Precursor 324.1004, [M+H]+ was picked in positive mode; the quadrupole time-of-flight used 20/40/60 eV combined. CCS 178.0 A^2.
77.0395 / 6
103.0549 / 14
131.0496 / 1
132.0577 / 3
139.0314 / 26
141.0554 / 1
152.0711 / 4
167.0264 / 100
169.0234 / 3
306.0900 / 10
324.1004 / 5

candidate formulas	C16H18ClNO4 (+2.1 ppm), C8H16F3N3O7 (-2.8 ppm), C8H19F2N3O6S (-9.7 ppm); 62 CHNOPSFCl formulas within 10 ppm
formula	C16H18ClNO4
smiles	c12c(cc(Cl)cc1CNC(=O)C1CCC(C(=O)O)C1)CCO2
name	rac-(1R,3S)-3-{[(5-chloro-2,3-dihydro-1-benzofuran-7-yl)methyl]carbamoyl}cyclopentane-1-carboxylic acid
